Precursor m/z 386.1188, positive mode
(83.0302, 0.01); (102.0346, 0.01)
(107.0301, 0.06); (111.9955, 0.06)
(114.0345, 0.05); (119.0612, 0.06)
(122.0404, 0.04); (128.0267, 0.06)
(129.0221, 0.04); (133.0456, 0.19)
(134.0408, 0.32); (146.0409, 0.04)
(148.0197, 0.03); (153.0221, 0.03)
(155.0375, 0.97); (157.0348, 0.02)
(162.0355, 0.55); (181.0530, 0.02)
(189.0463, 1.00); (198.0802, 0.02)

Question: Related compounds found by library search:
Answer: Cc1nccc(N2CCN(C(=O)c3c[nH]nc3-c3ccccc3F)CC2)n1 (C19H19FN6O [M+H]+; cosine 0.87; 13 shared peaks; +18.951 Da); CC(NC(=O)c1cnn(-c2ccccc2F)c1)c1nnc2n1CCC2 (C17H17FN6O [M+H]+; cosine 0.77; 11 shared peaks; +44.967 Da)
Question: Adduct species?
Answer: [M+H]+
Question: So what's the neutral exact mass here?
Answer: 385.1106
Question: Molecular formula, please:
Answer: C19H17ClFN5O
Question: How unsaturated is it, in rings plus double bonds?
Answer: 13
Question: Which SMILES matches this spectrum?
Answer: c1ccc(-c2n[nH]cc2C(=O)N2CCN(c3ncccc3Cl)CC2)c(F)c1
Question: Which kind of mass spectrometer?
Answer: Bruker timsTOF Pro 2
Question: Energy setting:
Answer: 60 eV
Question: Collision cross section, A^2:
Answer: 180.4
